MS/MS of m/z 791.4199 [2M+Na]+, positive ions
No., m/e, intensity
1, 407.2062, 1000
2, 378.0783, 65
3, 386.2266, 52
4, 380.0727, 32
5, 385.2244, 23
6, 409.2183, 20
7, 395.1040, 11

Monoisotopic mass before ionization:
384.2161
Give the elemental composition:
C21H28N4O3
MS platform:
Bruker timsTOF Pro 2
Collision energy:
20 eV
Collision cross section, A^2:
267.3
